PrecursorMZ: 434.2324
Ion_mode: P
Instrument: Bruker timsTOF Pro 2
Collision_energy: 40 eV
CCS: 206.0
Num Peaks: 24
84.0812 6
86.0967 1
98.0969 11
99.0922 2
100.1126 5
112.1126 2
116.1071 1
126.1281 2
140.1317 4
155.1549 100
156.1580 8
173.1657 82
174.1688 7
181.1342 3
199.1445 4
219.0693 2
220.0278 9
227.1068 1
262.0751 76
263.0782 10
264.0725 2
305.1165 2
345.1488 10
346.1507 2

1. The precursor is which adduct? [M+H]+
2. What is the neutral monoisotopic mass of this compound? 433.2245
3. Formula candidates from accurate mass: C22H32ClN5O2 (+1.5 ppm), C14H30F3N7O5 (-2.1 ppm), C17H37FNO8P (+2.4 ppm), C13H33F2N9OS2 (+7.8 ppm); 99 CHNOPSFCl formulas within 10 ppm
4. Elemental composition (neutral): C22H32ClN5O2
5. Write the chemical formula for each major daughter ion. 345.1488 C18H22ClN4O+, 262.0751 C13H13ClN3O+, 173.1657 C9H21N2O+, 155.1549 C9H19N2+, 98.0969 C6H12N+
6. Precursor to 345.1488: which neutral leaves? C4H11NO
7. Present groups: alcohol; tertiary amine; urea; benzene ring; piperazine; pyrazole; aryl chloride
8. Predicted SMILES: CC(C)c1c(NC(=O)N2CCN(CC(C)(C)O)C(C)C2)cnn1-c1ccccc1Cl
